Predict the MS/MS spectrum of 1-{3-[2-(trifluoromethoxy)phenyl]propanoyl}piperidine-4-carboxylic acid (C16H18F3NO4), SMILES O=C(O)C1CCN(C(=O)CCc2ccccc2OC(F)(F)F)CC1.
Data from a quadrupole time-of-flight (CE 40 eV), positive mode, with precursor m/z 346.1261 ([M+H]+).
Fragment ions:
112.0766|1.000;189.0534|0.958;130.0872|0.830;260.1297|0.793;103.0552|0.484;175.0373|0.449;84.0815|0.309;123.0615|0.240.
CCS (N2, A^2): 171.8
